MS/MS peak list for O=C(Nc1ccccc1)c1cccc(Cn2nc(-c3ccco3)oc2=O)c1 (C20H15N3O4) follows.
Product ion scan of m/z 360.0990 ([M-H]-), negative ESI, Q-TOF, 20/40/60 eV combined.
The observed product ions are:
30-100%: [360.0990]
5-30%: [151.0148,222.0565,249.0674,209.0848,110.0248,130.0302,288.1045,221.0723,251.0828]
0-5%: [169.0659,316.1090,102.0348,194.0612]
